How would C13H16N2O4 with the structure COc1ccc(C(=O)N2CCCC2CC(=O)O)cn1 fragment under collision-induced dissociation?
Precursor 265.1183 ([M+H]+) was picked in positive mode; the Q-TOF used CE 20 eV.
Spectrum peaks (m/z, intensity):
Big peaks (over 30%): [136.0401,265.1191]
Mid-size peaks (5 to 30%): [205.0977,154.0504]
Small peaks (up to 5%): [114.0555,247.1086,138.0551,70.0659]
Ion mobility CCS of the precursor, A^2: 159.6
